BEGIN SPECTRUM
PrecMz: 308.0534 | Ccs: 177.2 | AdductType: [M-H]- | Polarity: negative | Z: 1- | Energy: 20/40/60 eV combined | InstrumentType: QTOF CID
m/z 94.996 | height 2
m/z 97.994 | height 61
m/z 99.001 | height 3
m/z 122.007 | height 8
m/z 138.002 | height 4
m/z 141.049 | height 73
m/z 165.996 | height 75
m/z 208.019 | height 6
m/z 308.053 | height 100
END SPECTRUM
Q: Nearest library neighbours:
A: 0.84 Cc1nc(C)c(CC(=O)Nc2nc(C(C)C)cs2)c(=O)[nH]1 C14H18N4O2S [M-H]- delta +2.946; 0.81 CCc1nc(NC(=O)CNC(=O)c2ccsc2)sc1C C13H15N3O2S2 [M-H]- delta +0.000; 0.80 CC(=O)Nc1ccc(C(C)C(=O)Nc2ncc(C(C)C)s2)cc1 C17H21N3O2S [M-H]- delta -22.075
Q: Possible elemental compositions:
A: C13H15N3O2S2 (+0.3 ppm), C8H15F4N3OS2 (+4.6 ppm), C10H8FN7O4 (-4.9 ppm), C12H11F4NO4 (-5.6 ppm), C8H17ClFNO8 (-6.5 ppm); 68 CHNOPSFCl formulas within 10 ppm
Q: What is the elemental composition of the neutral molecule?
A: C13H15N3O2S2
Q: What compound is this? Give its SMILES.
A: CC(C)c1cnc(NC(=O)CNC(=O)c2ccsc2)s1
